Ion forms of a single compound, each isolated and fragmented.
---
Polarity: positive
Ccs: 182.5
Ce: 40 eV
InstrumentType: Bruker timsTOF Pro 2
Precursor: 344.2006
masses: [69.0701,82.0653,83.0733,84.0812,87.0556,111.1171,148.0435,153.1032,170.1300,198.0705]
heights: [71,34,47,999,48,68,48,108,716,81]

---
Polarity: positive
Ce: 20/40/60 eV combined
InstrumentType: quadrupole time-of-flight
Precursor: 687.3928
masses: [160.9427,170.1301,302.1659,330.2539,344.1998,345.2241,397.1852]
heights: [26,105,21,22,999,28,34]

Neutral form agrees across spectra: 343.1933 from 344.2006 as [M+H]+, 343.1928 from 687.3928 as [2M+H]+.
Q: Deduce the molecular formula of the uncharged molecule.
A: C16H29N3O3S
Q: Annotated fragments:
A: from the [M+H]+ precursor, 198.0705 C8H12N3OS+, 170.1300 C8H16N3O+, 153.1032 C8H13N2O+, 84.0812 C5H10N+, 69.0701 C5H9+
Q: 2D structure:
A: CC1CCCC(CS(=O)(=O)N2CCCC(N3CCNC3=O)C2)C1
Q: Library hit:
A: 1-{1-[(3-methylcyclohexyl)methanesulfonyl]piperidin-3-yl}imidazolidin-2-one
